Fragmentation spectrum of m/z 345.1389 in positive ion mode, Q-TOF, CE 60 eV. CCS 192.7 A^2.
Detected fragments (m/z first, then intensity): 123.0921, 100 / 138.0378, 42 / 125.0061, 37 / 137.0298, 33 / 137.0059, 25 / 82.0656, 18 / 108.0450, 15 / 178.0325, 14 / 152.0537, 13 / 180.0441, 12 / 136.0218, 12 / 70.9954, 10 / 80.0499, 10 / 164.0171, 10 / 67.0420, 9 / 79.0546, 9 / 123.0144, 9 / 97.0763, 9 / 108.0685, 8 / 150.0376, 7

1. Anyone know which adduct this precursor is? [M+H]+
2. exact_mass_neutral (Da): 344.1307
3. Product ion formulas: 138.0378 C7H8NS+, 137.0298 C7H7NS+, 123.0921 C7H11N2+
4. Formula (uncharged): C17H20N4O2S
5. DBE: 10
6. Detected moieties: amide; furan; pyrazole; thiazole
7. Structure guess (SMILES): n1c(-c2ccc(C)o2)sc(C(=O)NC(C)c2cnn(C)c2C)c1C
